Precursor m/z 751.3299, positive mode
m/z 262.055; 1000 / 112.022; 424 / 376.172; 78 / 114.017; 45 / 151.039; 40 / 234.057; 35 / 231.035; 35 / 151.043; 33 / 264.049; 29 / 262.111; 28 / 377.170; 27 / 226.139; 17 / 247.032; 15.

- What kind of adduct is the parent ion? [2M+H]+
- Write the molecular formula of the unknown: C19H25N3O3S
- Propose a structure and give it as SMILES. CNCC1CCN(C(=O)c2ccc(OCc3csc(C)n3)c(OC)c2)C1
- Instrument: Bruker timsTOF Pro 2
- CE: 60 eV
- Collision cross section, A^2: 273.9
